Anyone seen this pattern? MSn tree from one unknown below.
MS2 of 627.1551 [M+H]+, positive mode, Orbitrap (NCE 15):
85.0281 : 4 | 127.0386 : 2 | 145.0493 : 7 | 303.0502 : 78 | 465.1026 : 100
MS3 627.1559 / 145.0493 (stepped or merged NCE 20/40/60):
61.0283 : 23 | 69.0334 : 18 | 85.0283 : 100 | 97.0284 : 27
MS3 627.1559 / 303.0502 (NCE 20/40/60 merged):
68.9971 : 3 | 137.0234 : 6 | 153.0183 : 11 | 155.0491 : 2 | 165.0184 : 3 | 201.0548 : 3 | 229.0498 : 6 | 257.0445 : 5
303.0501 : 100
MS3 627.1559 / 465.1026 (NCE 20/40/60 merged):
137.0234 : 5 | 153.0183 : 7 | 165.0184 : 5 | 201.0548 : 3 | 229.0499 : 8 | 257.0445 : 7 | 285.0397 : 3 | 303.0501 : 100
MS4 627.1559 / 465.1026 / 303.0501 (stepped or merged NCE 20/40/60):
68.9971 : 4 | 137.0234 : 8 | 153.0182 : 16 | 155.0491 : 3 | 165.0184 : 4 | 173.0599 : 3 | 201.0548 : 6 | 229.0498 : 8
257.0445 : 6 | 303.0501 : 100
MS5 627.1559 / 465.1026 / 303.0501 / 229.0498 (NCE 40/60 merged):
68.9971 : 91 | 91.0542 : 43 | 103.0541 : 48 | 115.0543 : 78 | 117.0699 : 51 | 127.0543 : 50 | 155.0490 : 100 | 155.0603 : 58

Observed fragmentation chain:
C27H31O17+, minus C21H22O13 gives C6H9O4+
C27H31O17+, minus C12H20O10 gives C15H11O7+
C27H31O17+, minus C6H10O5 gives C21H21O12+, minus C6H10O5 gives C15H11O7+
Q: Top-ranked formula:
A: C27H30O17
Q: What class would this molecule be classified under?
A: Flavonoids / Flavonoid glycosides
Q: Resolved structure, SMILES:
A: O=c1c(OC2OC(CO)C(O)C(O)C2O)c(-c2ccc(OC3OC(CO)C(O)C(O)C3O)c(O)c2)oc2cc(O)cc(O)c12
Q: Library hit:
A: Quercetin 3,4'-diglucoside
Q: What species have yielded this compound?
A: Crocus antalyensis, Allium cepa, Allium victorialis, Allium tuberosum and others
